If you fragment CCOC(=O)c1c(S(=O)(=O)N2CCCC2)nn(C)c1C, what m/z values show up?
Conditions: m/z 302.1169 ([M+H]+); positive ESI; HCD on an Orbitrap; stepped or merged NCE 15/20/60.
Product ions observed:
BIG PEAKS, 30-100%	56.0493 [C3H6N+]	256.0751 [C10H14N3O3S+]
MID-SIZE PEAKS, 5-30%	69.0571 [C4H7N+]	155.0272	187.0172 [C6H7N2O3S+]	205.0276 [C6H9N2O4S+]	224.1264
